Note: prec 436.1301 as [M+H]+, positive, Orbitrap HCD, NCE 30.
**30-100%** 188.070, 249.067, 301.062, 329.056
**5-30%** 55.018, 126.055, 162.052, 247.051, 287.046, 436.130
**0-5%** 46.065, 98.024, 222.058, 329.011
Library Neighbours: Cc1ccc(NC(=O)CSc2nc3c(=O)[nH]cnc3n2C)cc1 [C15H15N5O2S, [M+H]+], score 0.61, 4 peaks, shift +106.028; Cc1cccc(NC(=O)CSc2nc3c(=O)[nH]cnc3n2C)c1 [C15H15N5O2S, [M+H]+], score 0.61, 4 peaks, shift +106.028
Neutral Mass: 435.1228
Formula: C21H20F3N3O2S
Fragments: 329.056 C14H12F3N2O2S+; 249.067 C10H12F3N2S+; 188.070 C11H10NO2+
Rdbe: 12
Groups: amide; lactam; thioether; benzene ring; trifluoromethyl
Smiles: CCN1C(=O)C(CC(=O)Nc2cccc(C)c2)SC1=Nc1cccc(C(F)(F)F)c1
